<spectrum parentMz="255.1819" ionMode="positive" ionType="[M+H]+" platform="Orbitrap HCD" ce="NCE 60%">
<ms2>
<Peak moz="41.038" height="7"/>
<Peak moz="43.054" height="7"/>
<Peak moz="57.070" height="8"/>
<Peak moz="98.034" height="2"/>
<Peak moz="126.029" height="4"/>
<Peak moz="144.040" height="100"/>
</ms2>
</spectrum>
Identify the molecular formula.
C12H22N4O2
SMILES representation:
CCCCC(CC)CNC(=O)c1nn(C)c(=O)[nH]1
